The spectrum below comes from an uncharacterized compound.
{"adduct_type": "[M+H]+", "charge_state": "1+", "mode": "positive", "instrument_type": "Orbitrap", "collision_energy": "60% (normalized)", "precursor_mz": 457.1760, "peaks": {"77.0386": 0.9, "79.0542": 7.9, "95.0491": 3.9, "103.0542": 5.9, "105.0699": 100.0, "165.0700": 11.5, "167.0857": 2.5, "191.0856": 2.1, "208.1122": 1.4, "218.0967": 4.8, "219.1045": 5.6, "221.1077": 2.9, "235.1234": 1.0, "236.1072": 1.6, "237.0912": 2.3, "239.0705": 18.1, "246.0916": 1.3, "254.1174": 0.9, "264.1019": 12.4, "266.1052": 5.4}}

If [M+H]+ is correct, the neutral compound is 457.1760 - 1.0073 = 456.1687 Da.
We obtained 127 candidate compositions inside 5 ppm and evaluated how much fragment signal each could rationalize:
C18H26FN6O5P +0.2 ppm, 94%
C27H24N2O5 +0.4 ppm, 100%
C25H26F2N2O2S +0.9 ppm, 100%
C20H24N8O3S -1.1 ppm, 100%
C17H22F2N8O5 +1.3 ppm, 97%
Fragment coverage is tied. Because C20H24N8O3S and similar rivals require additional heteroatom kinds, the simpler C27H24N2O5 is chosen (+0.4 ppm; RDBE 17).
Reading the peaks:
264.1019 C17H14NO2+, loss of C10H11NO3
165.0700 C13H9+, loss of C14H16N2O5
105.0699 C8H9+, loss of C19H16N2O5
103.0542 C8H7+, loss of C19H18N2O5
79.0542 C6H7+, loss of C21H18N2O5
Substructure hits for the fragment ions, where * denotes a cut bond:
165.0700 *Cc1ccc(-c2ccc(*)cc2)cc1
105.0699 *C(C)c1ccccc1
103.0542 *C(C)c1ccccc1
79.0542 *c1ccccc1
Candidate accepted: Cc1noc(-c2ccc(-c3ccc(CC(=O)O)cc3)cc2)c1NC(=O)OC(C)c1ccccc1, C27H24N2O5.
Name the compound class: Benzene and substituted derivatives / Biphenyls and derivatives
